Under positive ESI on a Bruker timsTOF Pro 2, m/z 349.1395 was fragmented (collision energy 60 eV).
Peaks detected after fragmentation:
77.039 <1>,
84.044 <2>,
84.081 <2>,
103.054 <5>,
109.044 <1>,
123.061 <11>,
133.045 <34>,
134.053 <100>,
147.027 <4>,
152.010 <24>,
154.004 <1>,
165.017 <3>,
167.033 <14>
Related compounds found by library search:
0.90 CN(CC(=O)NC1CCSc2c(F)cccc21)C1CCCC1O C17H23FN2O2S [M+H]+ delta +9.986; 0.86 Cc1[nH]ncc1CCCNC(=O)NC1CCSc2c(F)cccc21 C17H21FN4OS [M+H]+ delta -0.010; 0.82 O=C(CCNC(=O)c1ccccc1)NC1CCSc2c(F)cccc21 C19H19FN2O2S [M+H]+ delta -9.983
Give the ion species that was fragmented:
[M+H]+
Formula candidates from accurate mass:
C12H21ClN6O4 (+2.7 ppm), C18H16N6O2 (-3.6 ppm), C18H21FN2O2S (+4.2 ppm); 84 CHNOPSFCl formulas within 10 ppm
Provide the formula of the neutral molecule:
C18H21FN2O2S
Formula, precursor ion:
C18H22FN2O2S+
Identify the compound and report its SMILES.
O=C(NC1CCSc2c(F)cccc21)C1CC(=O)N(CC2CC2)C1
